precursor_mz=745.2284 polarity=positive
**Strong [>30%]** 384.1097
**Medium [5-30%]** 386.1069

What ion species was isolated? [2M+Na]+
What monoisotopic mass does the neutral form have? 361.1193
State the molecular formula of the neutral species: C18H20ClN3O3
Instrument: Bruker timsTOF Pro 2
Energy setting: stepped 20/40/60 eV
CCS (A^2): 283.8
